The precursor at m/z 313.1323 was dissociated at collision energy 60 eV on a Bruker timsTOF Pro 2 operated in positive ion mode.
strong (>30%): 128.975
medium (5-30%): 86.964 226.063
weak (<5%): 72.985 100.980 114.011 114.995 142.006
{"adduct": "[M+H]+", "precursor_ion": "C15H22ClN2O3+", "fragments": "226.063 C11H13ClNO2+, 128.975 C5H2ClO2+, 100.980 C4H2ClO+, 72.985 C3H2Cl+", "formula": "C15H21ClN2O3", "smiles": "O=C(c1ccoc1Cl)N1CCCCC1CN1CCOCC1"}
